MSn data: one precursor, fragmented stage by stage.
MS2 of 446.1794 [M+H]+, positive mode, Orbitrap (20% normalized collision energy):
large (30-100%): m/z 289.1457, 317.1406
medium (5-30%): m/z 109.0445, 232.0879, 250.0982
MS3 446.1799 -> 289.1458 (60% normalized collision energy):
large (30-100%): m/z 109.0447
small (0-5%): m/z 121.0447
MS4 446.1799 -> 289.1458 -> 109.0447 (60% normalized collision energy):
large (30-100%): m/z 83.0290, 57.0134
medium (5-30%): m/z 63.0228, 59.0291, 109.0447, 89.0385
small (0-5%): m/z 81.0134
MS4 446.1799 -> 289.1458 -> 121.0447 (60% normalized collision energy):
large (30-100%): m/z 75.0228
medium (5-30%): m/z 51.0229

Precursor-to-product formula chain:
C22H23F3N5O2+ -(C7H5F2NO)-> C15H18FN4O+ -(C8H12N4O)-> C7H6F+
Question: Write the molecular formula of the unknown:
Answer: C22H22F3N5O2
Question: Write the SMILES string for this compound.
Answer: CCc1c(C(=O)N(CC)CC(=O)Nc2c(F)cccc2F)nnn1Cc1ccc(F)cc1
